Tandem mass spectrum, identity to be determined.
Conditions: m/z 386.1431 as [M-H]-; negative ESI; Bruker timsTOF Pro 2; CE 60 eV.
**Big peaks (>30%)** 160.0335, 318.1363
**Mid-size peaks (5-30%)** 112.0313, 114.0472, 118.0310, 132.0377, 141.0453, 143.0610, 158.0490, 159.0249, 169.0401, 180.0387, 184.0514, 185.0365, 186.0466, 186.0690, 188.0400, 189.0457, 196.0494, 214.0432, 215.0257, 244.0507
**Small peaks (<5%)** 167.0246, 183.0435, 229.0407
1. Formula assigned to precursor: C19H18F2N5O2-
2. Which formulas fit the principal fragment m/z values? 318.1363 C18H16N5O-, 215.0257 C11H4FN2O2-, 184.0514 C10H6N3O-
3. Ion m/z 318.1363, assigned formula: C18H16N5O-
4. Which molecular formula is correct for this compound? C19H19F2N5O2
5. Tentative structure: Cn1cc(C2CCN(C(=O)c3c[nH]nc3-c3cccc(OC(F)F)c3)C2)cn1
